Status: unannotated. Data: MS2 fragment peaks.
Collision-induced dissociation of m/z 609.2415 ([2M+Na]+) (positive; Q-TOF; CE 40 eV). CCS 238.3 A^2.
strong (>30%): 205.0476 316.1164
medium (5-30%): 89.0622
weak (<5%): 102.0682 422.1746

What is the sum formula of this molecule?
C15H19NO5
What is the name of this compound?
1-[2-(2-methoxyphenoxy)acetamido]cyclopentane-1-carboxylic acid
What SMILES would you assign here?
COc1ccccc1OCC(=O)NC1(C(=O)O)CCCC1
